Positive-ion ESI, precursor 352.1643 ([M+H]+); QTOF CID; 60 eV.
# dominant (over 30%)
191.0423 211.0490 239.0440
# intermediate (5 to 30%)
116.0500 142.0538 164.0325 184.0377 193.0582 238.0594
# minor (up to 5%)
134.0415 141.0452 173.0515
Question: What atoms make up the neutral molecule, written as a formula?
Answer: C18H20F3N3O
Question: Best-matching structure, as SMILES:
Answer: CC(C)N(C(=O)c1ccc(-n2ccc(C(F)(F)F)n2)cc1)C1CCC1
Question: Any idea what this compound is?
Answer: N-cyclobutyl-N-(propan-2-yl)-4-[3-(trifluoromethyl)-1H-pyrazol-1-yl]benzamide
